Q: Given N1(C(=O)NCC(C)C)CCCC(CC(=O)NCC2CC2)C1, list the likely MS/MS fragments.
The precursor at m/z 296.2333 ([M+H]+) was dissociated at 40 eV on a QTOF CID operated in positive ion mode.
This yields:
81.0712;0.045 108.0819;0.046 109.0658;0.047
124.0768;0.093 126.0921;1.000 169.0982;0.168
223.1450;0.185
